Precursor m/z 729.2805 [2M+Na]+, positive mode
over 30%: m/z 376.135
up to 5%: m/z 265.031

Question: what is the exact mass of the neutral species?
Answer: 353.1463
Question: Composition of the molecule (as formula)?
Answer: C16H18F3N5O
Question: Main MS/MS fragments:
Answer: 376.135 C16H18F3N5NaO+
Question: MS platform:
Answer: Bruker timsTOF Pro 2
Question: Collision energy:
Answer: 40 eV
Question: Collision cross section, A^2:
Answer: 263.5
